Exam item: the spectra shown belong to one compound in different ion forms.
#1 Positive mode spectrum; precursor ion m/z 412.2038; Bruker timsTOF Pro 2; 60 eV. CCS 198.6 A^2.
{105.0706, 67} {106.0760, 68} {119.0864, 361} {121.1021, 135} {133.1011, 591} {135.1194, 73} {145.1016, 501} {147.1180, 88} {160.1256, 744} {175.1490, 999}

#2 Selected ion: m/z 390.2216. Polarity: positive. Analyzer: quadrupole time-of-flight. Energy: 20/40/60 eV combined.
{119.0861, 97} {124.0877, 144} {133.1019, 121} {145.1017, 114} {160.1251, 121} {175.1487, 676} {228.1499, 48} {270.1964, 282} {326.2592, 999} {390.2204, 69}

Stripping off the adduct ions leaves 389.2146 from 412.2038 as [M+Na]+, 389.2143 from 390.2216 as [M+H]+.
{"formula": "C21H31N3O2S", "fragments": "from the [M+Na]+ precursor, 175.1490 C13H19+; 160.1256 C12H16+; 145.1016 C11H13+; 121.1021 C9H13+; 119.0864 C9H11+", "smiles": "Cc1cc(C(C)(C)C)cc(C)c1CS(=O)(=O)c1nnc(C(C)C)n1C1CC1"}
